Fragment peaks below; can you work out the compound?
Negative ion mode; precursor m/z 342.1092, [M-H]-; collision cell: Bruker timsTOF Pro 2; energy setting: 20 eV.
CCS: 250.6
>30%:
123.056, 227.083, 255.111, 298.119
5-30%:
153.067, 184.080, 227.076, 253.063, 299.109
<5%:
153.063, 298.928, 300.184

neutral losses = CO2 (carbon dioxide) to 298.119
formula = C17H17N3O5
smiles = c1(C(NC(=O)c2ccc(=O)n(CC)n2)C(=O)O)ccc2c(c1)CCO2
